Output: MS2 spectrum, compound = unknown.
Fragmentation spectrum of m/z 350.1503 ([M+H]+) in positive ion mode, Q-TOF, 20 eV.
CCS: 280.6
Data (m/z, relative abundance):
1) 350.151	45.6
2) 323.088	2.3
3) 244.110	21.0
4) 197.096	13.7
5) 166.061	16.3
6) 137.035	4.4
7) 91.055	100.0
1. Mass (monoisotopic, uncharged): 349.1426
2. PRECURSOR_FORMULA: C20H20N3O3+
3. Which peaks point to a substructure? 91.055 = benzyl/tropylium
4. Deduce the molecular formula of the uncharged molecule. C20H19N3O3
5. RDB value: 13
6. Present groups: amide, benzene ring
7. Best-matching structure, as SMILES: Cn1nc(C(=O)NCc2ccc(OCc3ccccc3)cc2)ccc1=O
